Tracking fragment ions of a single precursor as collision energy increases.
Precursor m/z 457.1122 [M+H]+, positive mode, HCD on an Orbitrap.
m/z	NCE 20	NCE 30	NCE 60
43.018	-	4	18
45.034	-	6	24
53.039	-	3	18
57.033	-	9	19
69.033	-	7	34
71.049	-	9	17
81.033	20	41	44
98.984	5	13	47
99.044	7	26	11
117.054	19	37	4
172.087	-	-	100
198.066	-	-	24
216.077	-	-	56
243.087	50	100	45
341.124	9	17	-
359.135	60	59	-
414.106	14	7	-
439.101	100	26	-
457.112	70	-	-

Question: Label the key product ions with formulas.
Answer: 439.101 C17H20N4O8P+; 359.135 C17H19N4O5+; 341.124 C17H17N4O4+; 243.087 C12H11N4O2+; 117.054 C5H9O3+; 99.044 C5H7O2+; 98.984 H4O4P+; 81.033 C5H5O+
Question: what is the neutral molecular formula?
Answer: C17H21N4O9P
Question: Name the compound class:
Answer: Flavin nucleotides
Question: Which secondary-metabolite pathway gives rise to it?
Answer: Alkaloids > Pseudoalkaloids
Question: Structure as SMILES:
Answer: Cc1cc2nc3c(=O)[nH]c(=O)nc-3n(CC(O)C(O)C(O)COP(=O)(O)O)c2cc1C
Question: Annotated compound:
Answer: flavin mononucleotide
